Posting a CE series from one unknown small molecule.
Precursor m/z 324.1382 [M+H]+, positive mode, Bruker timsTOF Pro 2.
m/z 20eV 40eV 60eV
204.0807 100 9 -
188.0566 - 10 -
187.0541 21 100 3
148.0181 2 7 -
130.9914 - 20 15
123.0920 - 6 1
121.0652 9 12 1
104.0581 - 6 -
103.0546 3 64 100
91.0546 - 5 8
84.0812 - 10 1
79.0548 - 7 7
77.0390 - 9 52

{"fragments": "130.9914 C3H3N2O2S+; 121.0652 C8H9O+; 103.0546 C8H7+; 77.0390 C6H5+", "formula": "C15H21N3O3S", "smiles": "CC(C)Cn1cnc(S(=O)(=O)NC(CO)c2ccccc2)c1"}
